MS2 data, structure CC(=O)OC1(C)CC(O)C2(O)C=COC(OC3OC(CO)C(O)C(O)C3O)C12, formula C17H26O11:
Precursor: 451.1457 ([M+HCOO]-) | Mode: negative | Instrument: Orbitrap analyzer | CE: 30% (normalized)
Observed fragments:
#1 44.9978; I=1000 CHO2-
#2 59.0135; I=491 C2H3O2-
#3 71.0135; I=128 C3H3O2-
#4 89.0241; I=303 C3H5O3-
#5 119.0347; I=143 C4H7O4-
#6 165.0553; I=154 C9H9O3-
#7 179.0556; I=155 C6H11O6-
#8 183.0657; I=138 C9H11O4-
